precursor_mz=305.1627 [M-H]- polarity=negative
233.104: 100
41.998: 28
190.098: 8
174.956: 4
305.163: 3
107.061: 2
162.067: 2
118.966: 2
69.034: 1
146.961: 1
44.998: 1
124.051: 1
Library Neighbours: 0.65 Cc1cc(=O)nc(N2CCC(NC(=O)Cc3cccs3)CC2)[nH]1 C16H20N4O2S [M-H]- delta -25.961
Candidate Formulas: C12H23FN4O4 (-1.2 ppm), C15H22N4O3 (+2.6 ppm), C13H27N2O4P (-2.8 ppm), C13H24F2N4S (+3.3 ppm), C14H27ClN2O3 (-3.4 ppm); 6 CHNOPSFCl formulas within 5 ppm
Formula: C15H22N4O3
Fragments: 233.104 C11H13N4O2-, 190.098 C10H12N3O-, 41.998 CNO-
Smiles: Cc1cc(=O)[nH]c(N2CCCC(NC(=O)OCC3CC3)C2)n1
Instrument: Orbitrap ID-X
Collision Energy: stepped or merged NCE 15/20/60
